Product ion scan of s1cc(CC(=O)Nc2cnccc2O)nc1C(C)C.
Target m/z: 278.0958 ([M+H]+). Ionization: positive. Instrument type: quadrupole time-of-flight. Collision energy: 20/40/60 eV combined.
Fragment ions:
strong (>30%): 111.0557
medium (5-30%): 278.0964 168.0482 140.0534 70.9952
weak (<5%): 260.0851 94.0291
CCS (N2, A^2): 162.2
